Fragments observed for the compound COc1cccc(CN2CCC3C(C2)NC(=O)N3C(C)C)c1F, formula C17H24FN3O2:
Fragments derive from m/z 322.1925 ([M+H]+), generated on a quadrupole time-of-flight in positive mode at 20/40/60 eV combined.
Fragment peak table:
83.029 6 C5H4F+
91.054 5 C7H7+
96.037 9 C6H5F+
109.045 20 C7H6F+
124.032 5
139.056 100 C8H8FO+
220.114 5 C13H15FNO+
263.120 4 C14H16FN2O2+
280.146 6 C14H19FN3O2+
322.193 74 C17H25FN3O2+
CCS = 173.2
